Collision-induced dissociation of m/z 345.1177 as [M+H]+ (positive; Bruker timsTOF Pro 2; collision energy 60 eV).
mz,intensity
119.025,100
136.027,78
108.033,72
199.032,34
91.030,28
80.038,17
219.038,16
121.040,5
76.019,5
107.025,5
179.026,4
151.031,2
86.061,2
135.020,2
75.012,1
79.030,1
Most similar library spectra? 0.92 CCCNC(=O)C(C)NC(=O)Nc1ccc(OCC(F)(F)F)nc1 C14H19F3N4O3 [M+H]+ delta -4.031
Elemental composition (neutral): C14H15F3N4O3
What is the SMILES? Cc1noc(C)c1N(C)C(=O)Nc1ccc(OCC(F)(F)F)nc1
Identify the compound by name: 3-(3,5-dimethyl-1,2-oxazol-4-yl)-3-methyl-1-[6-(2,2,2-trifluoroethoxy)pyridin-3-yl]urea
